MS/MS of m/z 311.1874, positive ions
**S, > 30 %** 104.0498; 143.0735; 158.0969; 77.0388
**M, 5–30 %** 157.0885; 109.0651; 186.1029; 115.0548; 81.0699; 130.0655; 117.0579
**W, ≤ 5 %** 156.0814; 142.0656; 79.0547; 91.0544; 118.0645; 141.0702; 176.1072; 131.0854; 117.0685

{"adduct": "[M+H]+", "neutral_mass": "310.1794", "candidate_formulas": "C15H23FN4O2 (-1.2 ppm), C18H22N4O (+2.5 ppm), C15H32ClO2P (-8.8 ppm), C12H27ClN4O3 (+9.5 ppm); 23 CHNOPSFCl formulas within 10 ppm", "formula": "C18H22N4O", "fragments": "186.1029 C11H12N3+, 109.0651 C7H9O+, 104.0498 C7H6N+, 81.0699 C6H9+, 77.0388 C6H5+", "diagnostic_ions": "77.0388 = phenyl", "rdbe": "10", "smiles": "CC(C)(NC(=O)C1C2CCCC21)c1cn(-c2ccccc2)nn1", "instrument": "Bruker timsTOF Pro 2", "collision_energy": "40 eV", "ccs": "183.9"}
